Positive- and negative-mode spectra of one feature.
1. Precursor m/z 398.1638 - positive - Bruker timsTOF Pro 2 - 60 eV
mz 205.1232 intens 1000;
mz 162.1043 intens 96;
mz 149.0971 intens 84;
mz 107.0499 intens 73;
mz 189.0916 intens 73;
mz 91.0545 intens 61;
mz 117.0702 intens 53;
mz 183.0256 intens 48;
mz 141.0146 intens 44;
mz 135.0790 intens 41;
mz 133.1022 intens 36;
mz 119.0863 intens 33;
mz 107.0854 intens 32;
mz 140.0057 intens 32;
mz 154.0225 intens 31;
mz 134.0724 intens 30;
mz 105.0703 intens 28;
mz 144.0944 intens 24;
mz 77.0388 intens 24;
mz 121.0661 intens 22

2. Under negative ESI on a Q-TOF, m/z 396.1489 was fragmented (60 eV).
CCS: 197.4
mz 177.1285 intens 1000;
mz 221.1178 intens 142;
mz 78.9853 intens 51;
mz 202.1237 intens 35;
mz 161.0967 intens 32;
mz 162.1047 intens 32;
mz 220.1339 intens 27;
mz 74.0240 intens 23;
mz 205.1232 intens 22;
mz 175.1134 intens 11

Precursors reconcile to 397.1565 from 398.1638 as [M+H]+; 397.1562 from 396.1489 as [M-H]-.
MolecularFormula:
C19H27NO6S
Major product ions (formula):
from the [M-H]- precursor, 221.1178 C13H17O3-, 177.1285 C12H17O-, 162.1047 C11H14O-, 161.0967 C11H13O-, 78.9853 CH3O2S-
Top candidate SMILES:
CC(C)c1cc(C(=O)OCC(=O)NC2CCS(=O)(=O)C2)c(O)c(C(C)C)c1
